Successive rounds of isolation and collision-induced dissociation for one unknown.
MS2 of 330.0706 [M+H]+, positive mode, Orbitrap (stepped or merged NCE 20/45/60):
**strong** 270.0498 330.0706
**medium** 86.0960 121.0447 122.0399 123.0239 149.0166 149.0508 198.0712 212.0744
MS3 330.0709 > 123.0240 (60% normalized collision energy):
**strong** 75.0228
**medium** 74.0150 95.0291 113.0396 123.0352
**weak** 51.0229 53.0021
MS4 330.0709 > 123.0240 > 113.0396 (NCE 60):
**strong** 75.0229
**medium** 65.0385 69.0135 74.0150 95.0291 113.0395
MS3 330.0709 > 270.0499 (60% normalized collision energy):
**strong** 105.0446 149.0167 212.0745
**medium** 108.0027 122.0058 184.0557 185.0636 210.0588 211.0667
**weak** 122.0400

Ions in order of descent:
C16H13FN3O2S+ -(C2H4O2)-> C14H9FN3S+
1. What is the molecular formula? C16H12FN3O2S
2. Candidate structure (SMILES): O=C(O)CSc1nnc(-c2ccc(F)cc2)n1-c1ccccc1
